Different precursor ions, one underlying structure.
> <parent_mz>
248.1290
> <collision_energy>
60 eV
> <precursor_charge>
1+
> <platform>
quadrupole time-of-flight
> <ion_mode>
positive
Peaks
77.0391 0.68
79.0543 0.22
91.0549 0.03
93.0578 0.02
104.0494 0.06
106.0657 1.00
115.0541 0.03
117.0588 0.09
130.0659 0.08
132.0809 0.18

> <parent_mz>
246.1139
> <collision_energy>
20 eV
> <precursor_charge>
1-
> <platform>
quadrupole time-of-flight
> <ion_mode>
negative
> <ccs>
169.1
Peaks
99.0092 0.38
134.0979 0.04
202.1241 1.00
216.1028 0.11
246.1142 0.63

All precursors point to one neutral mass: 247.1217 from 248.1290 as [M+H]+; 247.1212 from 246.1139 as [M-H]-.
MolecularFormula:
C14H17NO3
Major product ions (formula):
from the [M-H]- precursor, 216.1028 C13H14NO2-; 202.1241 C13H16NO-; 134.0979 C9H12N-; 99.0092 C4H3O3-
Best-matching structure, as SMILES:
CC(C)c1ccc(N2CC(C(=O)O)CC2=O)cc1
